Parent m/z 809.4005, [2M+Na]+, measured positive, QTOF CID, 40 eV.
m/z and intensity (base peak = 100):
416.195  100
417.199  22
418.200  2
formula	C23H27N3O3
fragments	416.195 C23H27N3NaO3+
